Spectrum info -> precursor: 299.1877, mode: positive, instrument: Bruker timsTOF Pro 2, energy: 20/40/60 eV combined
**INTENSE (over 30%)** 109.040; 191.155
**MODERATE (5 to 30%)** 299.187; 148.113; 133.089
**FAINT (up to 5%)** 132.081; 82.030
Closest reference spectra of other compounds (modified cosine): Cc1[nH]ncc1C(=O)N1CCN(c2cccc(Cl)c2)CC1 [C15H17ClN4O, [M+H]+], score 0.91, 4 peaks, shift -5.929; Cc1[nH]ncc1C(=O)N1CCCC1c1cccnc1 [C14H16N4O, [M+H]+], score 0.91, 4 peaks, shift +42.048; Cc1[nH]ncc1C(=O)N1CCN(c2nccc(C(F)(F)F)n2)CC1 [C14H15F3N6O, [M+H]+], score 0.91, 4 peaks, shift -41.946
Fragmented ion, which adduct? [M+H-H2O]+
So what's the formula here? C17H24N4O2
Please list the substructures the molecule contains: alcohol, urea, benzene ring, pyrrolidine, imidazole
Structure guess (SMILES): c1ccc2[nH]c(CNC(=O)N3CCCC3C(C)(C)O)nc2c1C
